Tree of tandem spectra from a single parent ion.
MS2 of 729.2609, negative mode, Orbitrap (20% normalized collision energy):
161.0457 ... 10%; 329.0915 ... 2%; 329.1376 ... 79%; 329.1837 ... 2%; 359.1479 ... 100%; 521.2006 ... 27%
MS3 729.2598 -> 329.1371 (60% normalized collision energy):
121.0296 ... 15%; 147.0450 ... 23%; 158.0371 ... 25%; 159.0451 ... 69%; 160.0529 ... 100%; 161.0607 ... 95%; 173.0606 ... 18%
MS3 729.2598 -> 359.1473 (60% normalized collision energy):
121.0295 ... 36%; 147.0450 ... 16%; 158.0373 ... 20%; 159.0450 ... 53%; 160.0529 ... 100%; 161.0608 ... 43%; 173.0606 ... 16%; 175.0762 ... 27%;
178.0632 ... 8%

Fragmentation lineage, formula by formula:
C33H45O18- -(C14H24O13)-> C19H21O5-
C33H45O18- -(C13H22O12)-> C20H23O6-
What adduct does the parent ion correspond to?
[M+HCOO]-
Molecular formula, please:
C32H44O16
Can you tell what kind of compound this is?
Lignans, neolignans and related compounds / Lignan glycosides
NP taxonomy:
Shikimates and Phenylpropanoids / Lignans / Furanoid lignans
What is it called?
Clemastanin B
What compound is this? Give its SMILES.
COc1cc(CC2COC(c3ccc(OC4OC(CO)C(O)C(O)C4O)c(OC)c3)C2CO)ccc1OC1OC(CO)C(O)C(O)C1O
Reported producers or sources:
Sedum sarmentosum
